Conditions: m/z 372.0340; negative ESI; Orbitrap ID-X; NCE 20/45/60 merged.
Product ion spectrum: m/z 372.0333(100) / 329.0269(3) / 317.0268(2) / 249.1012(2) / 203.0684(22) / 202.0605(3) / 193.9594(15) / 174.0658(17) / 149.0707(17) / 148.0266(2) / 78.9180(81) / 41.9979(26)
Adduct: [M-H]-
Precursor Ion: C17H15BrN3O2-
Fragments: 203.0684 C10H9N3O2-, 174.0658 C9H8N3O-, 78.9180 Br-, 41.9979 CNO-
Diagnostic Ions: 78.9180 = bromide; 41.9979 = cyanate
Formula: C17H16BrN3O2
Groups: benzene ring, pyrazole, pyrimidine, aryl bromide
Smiles: O=c1[nH]n2c(=O)c3c([nH]c2c1Cc1cccc(Br)c1)CCCC3
